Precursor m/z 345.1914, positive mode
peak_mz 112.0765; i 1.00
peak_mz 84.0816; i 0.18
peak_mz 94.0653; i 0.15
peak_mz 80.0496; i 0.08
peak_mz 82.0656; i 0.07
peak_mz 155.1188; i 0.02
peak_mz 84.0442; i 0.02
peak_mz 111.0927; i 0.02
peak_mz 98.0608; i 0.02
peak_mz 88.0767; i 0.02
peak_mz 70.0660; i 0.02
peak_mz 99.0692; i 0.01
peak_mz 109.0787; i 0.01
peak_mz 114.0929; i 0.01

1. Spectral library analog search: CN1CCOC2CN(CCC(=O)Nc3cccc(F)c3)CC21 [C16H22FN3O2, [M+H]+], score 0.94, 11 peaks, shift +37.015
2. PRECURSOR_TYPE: [M+H]+
3. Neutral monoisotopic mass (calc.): 344.1848
4. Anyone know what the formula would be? C18H24N4O3
5. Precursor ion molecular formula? C18H25N4O3+
6. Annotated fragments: 112.0765 C6H10NO+; 94.0653 C6H8N+; 84.0816 C5H10N+; 82.0656 C5H8N+; 80.0496 C5H6N+
7. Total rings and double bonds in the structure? 9
8. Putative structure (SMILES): O(C)c1cc(-c2noc(CN3CC4OCCN(C)C4C3)n2)ccc1C
9. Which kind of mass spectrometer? Bruker timsTOF Pro 2
10. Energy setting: 60 eV
11. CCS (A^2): 190.6
